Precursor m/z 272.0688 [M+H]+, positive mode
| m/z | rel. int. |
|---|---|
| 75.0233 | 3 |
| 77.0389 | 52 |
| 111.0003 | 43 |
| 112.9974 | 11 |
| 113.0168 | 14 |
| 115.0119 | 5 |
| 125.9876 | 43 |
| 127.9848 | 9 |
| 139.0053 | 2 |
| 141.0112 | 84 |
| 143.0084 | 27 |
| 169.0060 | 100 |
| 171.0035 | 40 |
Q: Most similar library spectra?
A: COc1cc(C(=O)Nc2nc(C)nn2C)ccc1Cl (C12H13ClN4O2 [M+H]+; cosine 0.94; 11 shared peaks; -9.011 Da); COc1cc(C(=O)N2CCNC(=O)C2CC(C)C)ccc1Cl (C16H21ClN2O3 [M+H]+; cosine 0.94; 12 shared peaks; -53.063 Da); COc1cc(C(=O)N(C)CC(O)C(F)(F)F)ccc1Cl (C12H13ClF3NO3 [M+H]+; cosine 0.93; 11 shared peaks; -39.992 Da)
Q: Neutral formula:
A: C12H14ClNO4
Q: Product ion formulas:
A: 169.0060 C8H6ClO2+; 141.0112 C7H6ClO+; 125.9876 C6H3ClO+; 113.0168 C6H6Cl+; 111.0003 C6H4Cl+; 77.0389 C6H5+
Q: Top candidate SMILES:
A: CCN(CC(=O)O)C(=O)c1ccc(Cl)c(OC)c1
Q: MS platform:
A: Bruker timsTOF Pro 2
Q: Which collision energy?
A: 40 eV
Q: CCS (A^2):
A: 159.1
